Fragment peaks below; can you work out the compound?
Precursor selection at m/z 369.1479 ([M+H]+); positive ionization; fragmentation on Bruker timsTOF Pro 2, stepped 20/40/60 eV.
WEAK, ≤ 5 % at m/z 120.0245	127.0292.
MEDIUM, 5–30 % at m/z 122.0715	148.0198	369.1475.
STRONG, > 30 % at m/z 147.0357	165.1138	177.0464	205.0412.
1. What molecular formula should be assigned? C18H17FN6O2
2. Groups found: amide; aniline nitrogen; benzene ring; piperazine; pyrimidine; aryl fluoride
3. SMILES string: O=C(Cn1cnc2cccc(F)c2c1=O)N1CCN(c2ncccn2)CC1
4. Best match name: 5-fluoro-3-{2-oxo-2-[4-(pyrimidin-2-yl)piperazin-1-yl]ethyl}-3,4-dihydroquinazolin-4-one
